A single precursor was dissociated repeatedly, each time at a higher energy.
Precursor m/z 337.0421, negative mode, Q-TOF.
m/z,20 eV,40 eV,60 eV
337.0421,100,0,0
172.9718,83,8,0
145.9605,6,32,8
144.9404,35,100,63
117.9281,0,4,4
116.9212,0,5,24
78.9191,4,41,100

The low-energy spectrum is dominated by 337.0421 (C12H14BrN6O-), the high-energy spectrum by 78.9191 (Br-).
The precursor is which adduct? [M-H]-
Exercise: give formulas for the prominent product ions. 172.9718 C5H6BrN2-; 144.9404 C3H2BrN2-; 78.9191 Br-
Molecular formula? C12H15BrN6O
Proposed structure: CCn1ncc(Br)c1C(=O)Nc1cncnc1N(C)C
